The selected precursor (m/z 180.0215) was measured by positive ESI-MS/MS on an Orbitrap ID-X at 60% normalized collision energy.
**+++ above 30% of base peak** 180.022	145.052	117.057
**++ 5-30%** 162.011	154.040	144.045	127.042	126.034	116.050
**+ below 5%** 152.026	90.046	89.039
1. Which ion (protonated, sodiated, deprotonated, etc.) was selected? [M+H]+
2. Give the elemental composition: C9H6ClNO
3. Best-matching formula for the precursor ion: C9H7ClNO+
4. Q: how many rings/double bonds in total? 7
5. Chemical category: Quinolines and derivatives / Haloquinolines
6. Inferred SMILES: Oc1ccc(Cl)c2cccnc12
7. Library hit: 5-CHLORO-8-HYDROXYQUINOLINE
